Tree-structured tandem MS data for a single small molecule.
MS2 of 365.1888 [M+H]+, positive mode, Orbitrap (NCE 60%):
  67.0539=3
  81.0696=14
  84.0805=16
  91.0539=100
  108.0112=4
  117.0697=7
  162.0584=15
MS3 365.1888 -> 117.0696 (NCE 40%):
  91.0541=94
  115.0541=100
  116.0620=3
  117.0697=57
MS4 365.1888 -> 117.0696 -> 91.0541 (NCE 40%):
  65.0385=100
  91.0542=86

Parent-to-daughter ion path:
C19H29N2O3S+ -(C10H20N2O3S)-> C9H9+ -(C2H2)-> C7H7+
FORMULA: C19H28N2O3S
NAME: N-{[(2R)-1-methanesulfonylpyrrolidin-2-yl]methyl}-4-phenylcyclohexane-1-carboxamide
SMILES: c1ccc(C2CCC(C(=O)NCC3CCCN3S(C)(=O)=O)CC2)cc1
